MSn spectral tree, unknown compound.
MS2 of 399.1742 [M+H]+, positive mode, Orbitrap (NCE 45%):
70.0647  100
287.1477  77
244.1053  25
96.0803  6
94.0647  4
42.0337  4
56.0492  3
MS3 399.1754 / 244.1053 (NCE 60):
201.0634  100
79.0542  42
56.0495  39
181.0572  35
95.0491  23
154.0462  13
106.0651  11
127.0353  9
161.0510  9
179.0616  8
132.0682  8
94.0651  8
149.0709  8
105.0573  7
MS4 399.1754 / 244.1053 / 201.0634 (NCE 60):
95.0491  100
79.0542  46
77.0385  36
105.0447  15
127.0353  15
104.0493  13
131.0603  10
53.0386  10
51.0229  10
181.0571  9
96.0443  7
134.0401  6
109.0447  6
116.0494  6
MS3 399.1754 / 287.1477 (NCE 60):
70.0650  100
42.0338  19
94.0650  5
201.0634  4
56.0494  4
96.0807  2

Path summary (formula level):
C17H22F3N6O2+, minus C6H9N3O2 gives C11H13F3N3+, minus C2H5N gives C9H8F3N2+
C17H22F3N6O2+, minus C4H4N2O2 gives C13H18F3N4+
Formula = C17H21F3N6O2
Smiles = O=C(CN1CCC(c2nc(C(F)(F)F)n3c2CNCC3)CC1)Nc1ccon1
